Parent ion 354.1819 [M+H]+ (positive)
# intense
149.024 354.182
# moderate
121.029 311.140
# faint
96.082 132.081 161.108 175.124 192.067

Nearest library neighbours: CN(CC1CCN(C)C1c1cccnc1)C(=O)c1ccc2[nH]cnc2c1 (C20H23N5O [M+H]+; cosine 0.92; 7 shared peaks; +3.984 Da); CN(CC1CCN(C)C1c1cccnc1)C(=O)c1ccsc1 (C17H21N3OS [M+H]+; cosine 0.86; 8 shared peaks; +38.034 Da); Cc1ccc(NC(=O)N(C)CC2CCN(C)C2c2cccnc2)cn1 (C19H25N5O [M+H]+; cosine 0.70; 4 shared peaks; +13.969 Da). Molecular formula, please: C20H23N3O3. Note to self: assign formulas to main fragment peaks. 311.140 C18H19N2O3+; 175.124 C11H15N2+; 149.024 C8H5O3+; 121.029 C7H5O2+; 96.082 C6H10N+. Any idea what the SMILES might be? CN(CC1CCN(C)C1c1cccnc1)C(=O)c1ccc2c(c1)OCO2. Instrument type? Bruker timsTOF Pro 2. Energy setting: 20/40/60 eV combined. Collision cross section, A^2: 187.1.
